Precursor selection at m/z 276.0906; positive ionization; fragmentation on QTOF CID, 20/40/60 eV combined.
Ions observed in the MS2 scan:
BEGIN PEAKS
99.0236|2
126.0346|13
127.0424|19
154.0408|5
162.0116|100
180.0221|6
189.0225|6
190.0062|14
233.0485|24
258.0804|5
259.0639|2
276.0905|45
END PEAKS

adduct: [M+H]+
neutral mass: 275.0825
candidate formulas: C11H15ClFN3O2 (-1.3 ppm), C14H14ClN3O (+2.8 ppm), C12H19ClNO2P (-3.2 ppm); 31 CHNOPSFCl formulas within 10 ppm
formula: C14H14ClN3O
fragments: 233.0485 C12H10ClN2O+, 190.0062 C10H5ClNO+, 162.0116 C9H5ClN+, 127.0424 C9H5N+, 126.0346 C9H4N+
rdbe: 9
groups: amide, secondary amine, benzene ring, pyridine, piperazine, aryl chloride
smiles: Clc1cc2ccccc2nc1C(=O)N1CCNCC1
